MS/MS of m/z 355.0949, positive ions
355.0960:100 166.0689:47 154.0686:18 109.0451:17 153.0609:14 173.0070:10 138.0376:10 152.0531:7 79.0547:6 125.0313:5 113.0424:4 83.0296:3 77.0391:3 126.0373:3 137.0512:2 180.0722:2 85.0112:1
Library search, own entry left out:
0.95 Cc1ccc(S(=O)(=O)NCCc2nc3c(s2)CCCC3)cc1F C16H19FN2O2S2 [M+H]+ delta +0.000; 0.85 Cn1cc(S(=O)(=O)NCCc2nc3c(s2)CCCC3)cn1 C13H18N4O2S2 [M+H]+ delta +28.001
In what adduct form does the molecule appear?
[M+H]+
Candidate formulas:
C9H21Cl2FN4O5 (+0.9 ppm), C16H19FN2O2S2 (+1.2 ppm), C13H18ClF3N4S (-4.7 ppm); 127 CHNOPSFCl formulas within 10 ppm
Suggest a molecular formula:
C16H19FN2O2S2
What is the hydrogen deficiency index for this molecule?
8
In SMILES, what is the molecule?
s1c(CCNS(=O)(=O)c2cc(C)ccc2F)nc2c1CCCC2
Annotated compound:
2-fluoro-5-methyl-N-[2-(4,5,6,7-tetrahydro-1,3-benzothiazol-2-yl)ethyl]benzene-1-sulfonamide
Instrument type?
Bruker timsTOF Pro 2
CE:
stepped 20/40/60 eV
CCS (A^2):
180.2
